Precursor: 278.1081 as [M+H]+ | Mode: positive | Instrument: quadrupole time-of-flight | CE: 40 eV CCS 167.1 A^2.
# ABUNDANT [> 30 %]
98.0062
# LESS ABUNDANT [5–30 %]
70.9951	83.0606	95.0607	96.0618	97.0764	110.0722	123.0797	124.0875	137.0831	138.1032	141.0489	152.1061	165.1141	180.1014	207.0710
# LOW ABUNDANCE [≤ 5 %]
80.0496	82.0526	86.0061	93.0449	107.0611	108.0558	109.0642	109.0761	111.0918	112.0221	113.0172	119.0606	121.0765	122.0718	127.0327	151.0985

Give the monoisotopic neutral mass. 277.0997. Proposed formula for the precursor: C12H16N5OS+. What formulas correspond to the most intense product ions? 180.1014 C8H12N4O+; 141.0489 C6H9N2S+; 124.0875 C6H10N3+; 110.0722 C5H8N3+; 98.0062 C4H4NS+. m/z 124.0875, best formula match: C6H10N3+. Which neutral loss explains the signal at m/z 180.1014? C4H4NS. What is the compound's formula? C12H15N5OS. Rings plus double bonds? 8. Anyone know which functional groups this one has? lactam; tertiary amine; piperazine; pyrazole; thiazole. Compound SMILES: Cn1cc(N2CCN(Cc3cscn3)CC2=O)cn1.
